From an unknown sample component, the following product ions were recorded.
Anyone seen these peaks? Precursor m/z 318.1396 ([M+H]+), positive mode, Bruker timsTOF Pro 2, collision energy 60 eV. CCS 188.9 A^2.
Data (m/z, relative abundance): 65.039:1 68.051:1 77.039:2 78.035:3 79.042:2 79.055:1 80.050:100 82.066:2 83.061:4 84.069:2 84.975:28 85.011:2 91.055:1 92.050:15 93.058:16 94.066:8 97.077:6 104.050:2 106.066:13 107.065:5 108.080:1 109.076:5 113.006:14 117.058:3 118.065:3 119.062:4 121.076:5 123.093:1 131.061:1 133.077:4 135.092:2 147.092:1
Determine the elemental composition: C15H19N5OS. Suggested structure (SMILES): CCc1nnsc1C(=O)N1CCN(Cc2ccncc2)CC1. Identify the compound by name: 1-(4-ethyl-1,2,3-thiadiazole-5-carbonyl)-4-[(pyridin-4-yl)methyl]piperazine.
